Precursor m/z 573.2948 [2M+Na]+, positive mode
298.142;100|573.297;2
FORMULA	C16H21NO3
INSTRUMENT	Bruker timsTOF Pro 2
COLLISION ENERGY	20/40/60 eV combined
CCS	241.4
